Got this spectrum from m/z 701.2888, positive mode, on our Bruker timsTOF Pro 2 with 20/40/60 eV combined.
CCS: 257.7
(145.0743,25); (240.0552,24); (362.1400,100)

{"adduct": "[2M+Na]+", "neutral_mass": "339.1495", "formula": "C18H18FN5O", "smiles": "O=C(NCCc1ccccn1)Nc1ccnn1Cc1ccccc1F"}
